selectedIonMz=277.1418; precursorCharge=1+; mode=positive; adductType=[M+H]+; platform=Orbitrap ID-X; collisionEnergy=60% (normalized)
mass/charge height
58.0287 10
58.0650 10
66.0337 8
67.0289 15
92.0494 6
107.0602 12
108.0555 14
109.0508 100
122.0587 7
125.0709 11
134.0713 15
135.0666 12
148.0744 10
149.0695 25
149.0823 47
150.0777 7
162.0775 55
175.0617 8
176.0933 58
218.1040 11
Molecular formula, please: C12H16N6O2. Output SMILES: CNC(=O)C1CN(c2cc(C)nc3ncnn23)CCO1.
